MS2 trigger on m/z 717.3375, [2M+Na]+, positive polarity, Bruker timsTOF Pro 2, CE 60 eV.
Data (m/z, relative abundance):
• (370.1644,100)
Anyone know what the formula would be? C20H21N5O. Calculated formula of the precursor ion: C40H42N10NaO2+. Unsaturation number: 13.
